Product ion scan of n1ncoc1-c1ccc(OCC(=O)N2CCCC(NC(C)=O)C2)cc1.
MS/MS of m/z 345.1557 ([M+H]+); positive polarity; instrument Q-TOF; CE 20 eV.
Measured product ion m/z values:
345.156 100 C17H21N4O4+
303.145 55 C15H19N4O3+
286.119 27 C15H16N3O3+
304.130 6
84.081 3 C5H10N+
258.125 2 C14H16N3O2+
183.113 2 C9H15N2O2+
Collision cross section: 172.6
